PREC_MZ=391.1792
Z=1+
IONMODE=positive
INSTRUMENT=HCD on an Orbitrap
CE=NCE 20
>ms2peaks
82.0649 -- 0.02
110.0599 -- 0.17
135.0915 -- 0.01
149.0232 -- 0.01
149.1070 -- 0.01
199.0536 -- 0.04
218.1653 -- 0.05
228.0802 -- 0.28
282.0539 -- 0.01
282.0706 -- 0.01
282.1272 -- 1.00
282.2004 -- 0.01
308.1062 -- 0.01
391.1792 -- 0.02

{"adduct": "[M+H]+", "neutral_mass": "390.1726", "candidate_formulas": "C19H26N4O3S (-1.6 ppm), C18H34Cl2F2S (-1.8 ppm), C21H27ClN2O3 (+2.3 ppm); 55 CHNOPSFCl formulas within 5 ppm", "formula": "C19H26N4O3S", "groups": "sulfonamide, pyridine, piperidine, pyrazole", "smiles": "Cc1cccnc1OC1CCN(S(=O)(=O)c2c3c(nn2C)CCCC3)CC1"}
